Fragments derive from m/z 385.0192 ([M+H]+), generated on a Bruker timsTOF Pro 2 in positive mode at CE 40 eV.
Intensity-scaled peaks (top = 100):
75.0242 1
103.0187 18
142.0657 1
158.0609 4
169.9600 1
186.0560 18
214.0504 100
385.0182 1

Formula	C18H13BrN2O3
Smiles	C=CCN1C(=O)c2ccc(C(=O)Nc3ccc(Br)cc3)cc2C1=O
